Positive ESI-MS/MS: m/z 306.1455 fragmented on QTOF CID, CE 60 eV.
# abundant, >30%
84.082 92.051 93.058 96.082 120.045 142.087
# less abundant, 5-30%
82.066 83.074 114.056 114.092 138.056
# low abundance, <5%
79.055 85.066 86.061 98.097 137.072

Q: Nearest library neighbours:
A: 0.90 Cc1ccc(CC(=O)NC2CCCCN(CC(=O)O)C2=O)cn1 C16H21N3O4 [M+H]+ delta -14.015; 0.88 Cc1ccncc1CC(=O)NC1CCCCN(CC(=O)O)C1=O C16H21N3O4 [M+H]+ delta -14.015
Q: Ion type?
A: [M+H]+
Q: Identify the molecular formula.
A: C15H19N3O4
Q: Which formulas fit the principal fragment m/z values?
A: 142.087 C7H12NO2+, 120.045 C7H6NO+, 96.082 C6H10N+, 92.051 C6H6N+, 84.082 C5H10N+
Q: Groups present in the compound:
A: carboxylic acid, amide, lactam, pyridine
Q: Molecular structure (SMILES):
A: O=C(O)CN1CCCCC(NC(=O)Cc2cccnc2)C1=O
